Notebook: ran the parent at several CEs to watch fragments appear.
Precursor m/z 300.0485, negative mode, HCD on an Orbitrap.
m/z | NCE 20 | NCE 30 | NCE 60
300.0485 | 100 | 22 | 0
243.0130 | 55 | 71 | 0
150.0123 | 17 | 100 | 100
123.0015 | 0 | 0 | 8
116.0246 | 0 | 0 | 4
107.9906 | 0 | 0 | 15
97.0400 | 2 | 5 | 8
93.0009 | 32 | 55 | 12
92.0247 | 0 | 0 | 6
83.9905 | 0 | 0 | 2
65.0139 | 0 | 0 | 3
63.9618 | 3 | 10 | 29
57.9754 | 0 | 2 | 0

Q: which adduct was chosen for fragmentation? [M-H]-. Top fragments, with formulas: 243.0130 C8H9N3O2S2-, 107.9906 C5H2NS-, 93.0009 C2H5O2S-, 63.9618 O2S-. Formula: C11H15N3O3S2. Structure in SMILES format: CCc1nnc(-c2cc(NS(=O)(=O)CC)c(C)s2)o1. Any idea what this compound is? N-[5-(5-ETHYL-1,3,4-OXADIAZOL-2-YL)-2-METHYLTHIOPHEN-3-YL]ETHANE-1-SULFONAMIDE.
